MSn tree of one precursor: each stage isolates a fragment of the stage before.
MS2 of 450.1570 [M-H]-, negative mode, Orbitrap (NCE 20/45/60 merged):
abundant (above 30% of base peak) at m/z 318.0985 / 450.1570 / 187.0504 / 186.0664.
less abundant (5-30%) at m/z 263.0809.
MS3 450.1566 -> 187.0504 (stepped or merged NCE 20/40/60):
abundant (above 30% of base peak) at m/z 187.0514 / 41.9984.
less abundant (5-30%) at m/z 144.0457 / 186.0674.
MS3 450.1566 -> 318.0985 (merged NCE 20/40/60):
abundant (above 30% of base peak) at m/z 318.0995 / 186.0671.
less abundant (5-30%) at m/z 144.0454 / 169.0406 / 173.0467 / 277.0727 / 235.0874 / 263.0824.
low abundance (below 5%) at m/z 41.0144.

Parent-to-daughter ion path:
C26H20N5O3- -(C16H13N3O)-> C10H7N2O2-
C26H20N5O3- -(C9H8O)-> C17H12N5O2-
{"formula": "C26H21N5O3", "smiles": "n1c(-n2nc(-c3ccco3)cc2NC(=O)CCc2ccccc2)[nH]c(-c2ccccc2)cc1=O"}
